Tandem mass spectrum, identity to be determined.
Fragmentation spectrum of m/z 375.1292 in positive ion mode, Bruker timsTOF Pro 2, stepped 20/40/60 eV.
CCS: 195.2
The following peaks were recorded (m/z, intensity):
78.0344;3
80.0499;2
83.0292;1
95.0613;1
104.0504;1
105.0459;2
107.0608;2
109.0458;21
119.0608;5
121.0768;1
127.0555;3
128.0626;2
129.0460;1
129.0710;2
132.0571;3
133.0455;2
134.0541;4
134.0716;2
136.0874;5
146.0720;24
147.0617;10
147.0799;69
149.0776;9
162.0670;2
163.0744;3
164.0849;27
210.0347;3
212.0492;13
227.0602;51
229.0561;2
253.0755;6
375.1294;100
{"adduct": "[M+H]+", "formula": "C18H19FN4O2S", "groups": "sulfonamide; benzene ring; pyridine; pyrazole; aryl fluoride", "smiles": "Cc1nn(C)c2ncc(S(=O)(=O)NC3CC(c4cccc(F)c4)C3)cc12"}
